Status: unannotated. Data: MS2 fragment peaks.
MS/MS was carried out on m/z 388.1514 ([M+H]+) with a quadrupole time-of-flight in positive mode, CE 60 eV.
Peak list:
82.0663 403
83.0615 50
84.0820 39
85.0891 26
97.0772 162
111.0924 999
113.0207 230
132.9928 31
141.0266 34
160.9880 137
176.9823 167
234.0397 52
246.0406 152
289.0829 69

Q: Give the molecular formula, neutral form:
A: C17H23F2N3O3S
Q: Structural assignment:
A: c1(F)cc(F)cc(S(=O)(=O)N2CCCN(CC(=O)N3CCCC3)CC2)c1
